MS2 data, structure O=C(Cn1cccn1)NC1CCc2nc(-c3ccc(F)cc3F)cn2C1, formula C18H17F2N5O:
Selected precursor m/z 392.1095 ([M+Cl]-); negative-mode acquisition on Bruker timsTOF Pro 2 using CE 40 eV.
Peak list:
    {124.052, 55} (C5H6N3O-)
    {192.046, 44}
    {192.052, 20}
    {211.067, 22} (C13H8FN2-)
    {228.094, 404} (C13H11FN3-)
    {231.075, 733}
    {246.086, 29} (C13H10F2N3-)
    {248.100, 337} (C13H12F2N3-)
    {274.080, 299}
    {356.132, 999} (C18H16F2N5O-)
CCS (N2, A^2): 196.6
